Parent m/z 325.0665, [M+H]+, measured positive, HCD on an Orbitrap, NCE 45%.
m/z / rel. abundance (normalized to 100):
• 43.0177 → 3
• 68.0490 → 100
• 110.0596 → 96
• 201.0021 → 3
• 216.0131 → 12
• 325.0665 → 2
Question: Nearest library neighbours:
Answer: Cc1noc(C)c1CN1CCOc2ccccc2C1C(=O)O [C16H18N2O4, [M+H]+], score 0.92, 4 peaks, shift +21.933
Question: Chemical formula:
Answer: C13H17BrN4O
Question: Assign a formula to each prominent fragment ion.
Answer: 216.0131 C7H11BrN3+; 110.0596 C6H8NO+; 68.0490 C4H6N+
Question: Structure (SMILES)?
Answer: Cc1noc(C)c1CN1CC(Cn2cc(Br)cn2)C1
